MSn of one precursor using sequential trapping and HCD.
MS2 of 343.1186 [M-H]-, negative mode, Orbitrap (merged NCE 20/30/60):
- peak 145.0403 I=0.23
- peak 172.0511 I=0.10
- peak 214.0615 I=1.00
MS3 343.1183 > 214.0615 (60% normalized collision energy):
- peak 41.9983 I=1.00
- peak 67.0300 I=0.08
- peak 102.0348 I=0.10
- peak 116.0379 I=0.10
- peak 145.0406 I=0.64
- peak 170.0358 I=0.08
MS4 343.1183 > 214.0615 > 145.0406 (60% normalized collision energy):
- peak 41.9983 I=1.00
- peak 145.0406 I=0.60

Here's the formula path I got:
C20H15N4O2- -(C9H7N)-> C11H8N3O2- -(C3H3NO)-> C8H5N2O-
{"formula": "C20H16N4O2", "class": "Benzodiazines", "smiles": "c1(=O)c2ccccc2nc2n1C(Cc1c[nH]c3ccccc13)C(=O)NC2", "name": "Glyantrypine", "main_genus": "Aspergillus"}
